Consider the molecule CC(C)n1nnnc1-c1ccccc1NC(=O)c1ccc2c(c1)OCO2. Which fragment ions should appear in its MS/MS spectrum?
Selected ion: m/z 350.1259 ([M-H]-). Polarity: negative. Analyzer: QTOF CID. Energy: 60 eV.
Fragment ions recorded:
# MZ	norm. int.
93.0353	10
102.0353	4
118.0289	4
121.0285	3
131.0491	10
131.0605	3
132.0574	15
142.0413	5
143.0250	6
158.0362	100
158.0715	4
180.0680	2
221.0600	6
235.0507	4
249.0542	4
250.0615	9
Collision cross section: 182.0
